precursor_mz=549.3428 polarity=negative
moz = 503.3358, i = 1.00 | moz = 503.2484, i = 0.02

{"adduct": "[M+HCOO]-", "formula": "C30H48O6", "fragments": "503.3358 C30H47O6-", "rdbe": "7", "class": "Lipids and lipid-like molecules > Prenol lipids > Triterpenoids", "np_class": "Terpenoids > Triterpenoids", "groups": "carboxylic acid, alcohol", "name": "arjungenin", "smiles": "CC1(C)CCC2(C(=O)O)CCC3(C)C(=CCC4C5(C)CC(O)C(O)C(C)(CO)C5CCC43C)C2C1O", "instrument": "Orbitrap ID-X", "collision_energy": "15% (normalized)"}
